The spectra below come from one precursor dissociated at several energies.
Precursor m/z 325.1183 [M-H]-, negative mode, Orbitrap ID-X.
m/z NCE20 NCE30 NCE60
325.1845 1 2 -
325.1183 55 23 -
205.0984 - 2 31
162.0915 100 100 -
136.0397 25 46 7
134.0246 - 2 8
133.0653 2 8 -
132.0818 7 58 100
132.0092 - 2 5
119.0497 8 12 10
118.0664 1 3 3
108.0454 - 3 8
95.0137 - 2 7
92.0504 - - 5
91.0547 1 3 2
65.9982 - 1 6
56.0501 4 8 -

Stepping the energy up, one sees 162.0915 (C10H12NO-) lose its lead to 132.0818 (C9H10N-).
- Fragmentation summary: 205.0984 C11H13N2O2-, 162.0915 C10H12NO-, 136.0397 C7H6NO2-, 132.0818 C9H10N-, 119.0497 C8H7O-
- Give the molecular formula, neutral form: C18H18N2O4
- Deduced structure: O=C(Nc1ccc2c(c1)OCO2)N1CCOC(c2ccccc2)C1
